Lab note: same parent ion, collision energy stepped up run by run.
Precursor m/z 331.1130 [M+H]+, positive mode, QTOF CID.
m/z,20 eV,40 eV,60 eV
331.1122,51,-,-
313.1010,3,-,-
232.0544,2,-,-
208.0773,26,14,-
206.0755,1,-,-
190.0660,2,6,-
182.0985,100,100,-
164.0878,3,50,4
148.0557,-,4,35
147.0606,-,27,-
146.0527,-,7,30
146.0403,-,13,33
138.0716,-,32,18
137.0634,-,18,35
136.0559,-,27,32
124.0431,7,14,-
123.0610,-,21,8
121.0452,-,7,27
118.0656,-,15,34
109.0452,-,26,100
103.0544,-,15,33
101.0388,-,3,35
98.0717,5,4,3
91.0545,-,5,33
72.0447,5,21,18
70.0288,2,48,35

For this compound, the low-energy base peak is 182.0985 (C10H13FNO+) and the high-energy base peak is 109.0452 (C7H6F+).
fragments	208.0773 C11H11FNO2+; 182.0985 C10H13FNO+; 164.0878 C10H11FN+; 148.0557 C9H7FN+; 147.0606 C10H8F+; 146.0527 C10H7F+; 146.0403 C9H5FN+; 138.0716 C8H9FN+
formula	C14H19FN2O4S
smiles	CS(=O)(=O)CCNC(=O)N1CCOC(c2cccc(F)c2)C1
